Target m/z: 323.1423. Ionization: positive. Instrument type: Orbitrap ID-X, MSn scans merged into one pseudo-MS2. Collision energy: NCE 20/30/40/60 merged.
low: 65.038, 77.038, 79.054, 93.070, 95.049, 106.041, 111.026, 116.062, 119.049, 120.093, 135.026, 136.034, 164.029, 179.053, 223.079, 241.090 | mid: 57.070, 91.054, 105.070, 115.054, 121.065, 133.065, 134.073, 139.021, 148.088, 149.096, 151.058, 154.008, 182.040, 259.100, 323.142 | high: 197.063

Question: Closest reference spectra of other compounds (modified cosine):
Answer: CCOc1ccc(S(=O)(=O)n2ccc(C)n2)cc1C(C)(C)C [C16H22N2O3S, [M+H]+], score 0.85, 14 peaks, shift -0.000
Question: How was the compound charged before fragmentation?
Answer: [M+H]+
Question: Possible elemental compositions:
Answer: C16H22N2O3S (-0.3 ppm), C24H18O (-2.3 ppm), C11H23ClN6OS (+2.4 ppm), C13H20F2N2O5 (+3.1 ppm); 21 CHNOPSFCl formulas within 5 ppm
Question: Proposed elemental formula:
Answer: C16H22N2O3S
Question: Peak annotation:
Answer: 197.063 C10H13O2S+; 182.040 C9H10O2S+; 149.096 C10H13O+; 121.065 C8H9O+; 105.070 C8H9+
Question: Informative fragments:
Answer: 57.070 = butyl cation
Question: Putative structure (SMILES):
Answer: CCOc1ccc(C(C)(C)C)cc1S(=O)(=O)n1ccc(C)n1
